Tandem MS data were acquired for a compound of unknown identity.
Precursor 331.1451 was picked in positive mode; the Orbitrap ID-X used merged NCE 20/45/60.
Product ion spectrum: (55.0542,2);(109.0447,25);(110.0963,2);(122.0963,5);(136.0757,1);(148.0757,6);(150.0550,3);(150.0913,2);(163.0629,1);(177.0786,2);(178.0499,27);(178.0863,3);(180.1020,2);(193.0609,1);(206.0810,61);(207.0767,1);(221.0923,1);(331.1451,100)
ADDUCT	[M+H]+
FORMULA	C18H19FN2O3
SMILES	COc1cc(=O)n2c(c1C(=O)NCc1ccc(F)cc1)CCCC2
